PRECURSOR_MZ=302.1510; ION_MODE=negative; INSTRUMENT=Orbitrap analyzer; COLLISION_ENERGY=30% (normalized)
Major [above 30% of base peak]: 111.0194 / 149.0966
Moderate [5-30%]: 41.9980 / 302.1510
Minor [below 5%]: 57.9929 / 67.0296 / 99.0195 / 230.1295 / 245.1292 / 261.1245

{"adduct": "[M-H]-", "candidate_formulas": "C16H21N3O3 (0.0 ppm), C14H23F2N3S (+0.7 ppm), C13H25ClF3NO (+2.0 ppm), C9H21N9OS (-2.3 ppm); 11 CHNOPSFCl formulas within 5 ppm", "formula": "C16H21N3O3", "precursor_ion": "C16H20N3O3-", "fragments": "149.0966 C10H13O-; 111.0194 C4H3N2O2-; 41.9980 CNO-", "diagnostic_ions": "41.9980 = cyanate", "smiles": "Cc1nonc1NC(=O)C(C)Oc1ccc(C(C)(C)C)cc1", "name": "2-(4-tert-butylphenoxy)-N-(4-methyl-1,2,5-oxadiazol-3-yl)propanamide"}
